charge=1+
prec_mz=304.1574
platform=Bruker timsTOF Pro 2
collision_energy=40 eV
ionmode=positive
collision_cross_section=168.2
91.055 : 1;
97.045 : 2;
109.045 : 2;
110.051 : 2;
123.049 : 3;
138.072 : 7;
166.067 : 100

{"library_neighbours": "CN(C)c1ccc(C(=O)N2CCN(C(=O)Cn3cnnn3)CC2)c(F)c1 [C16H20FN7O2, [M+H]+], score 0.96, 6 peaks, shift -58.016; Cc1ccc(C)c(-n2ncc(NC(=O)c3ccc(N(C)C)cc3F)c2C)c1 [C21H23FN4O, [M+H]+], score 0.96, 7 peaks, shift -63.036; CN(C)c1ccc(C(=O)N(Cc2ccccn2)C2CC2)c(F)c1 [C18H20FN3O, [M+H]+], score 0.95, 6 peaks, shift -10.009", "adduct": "[M+H]+", "formula": "C15H18FN5O", "precursor_ion": "C15H19FN5O+", "smiles": "Cc1nnc(NC(=O)c2ccc(N(C)C)cc2F)n1C1CC1"}
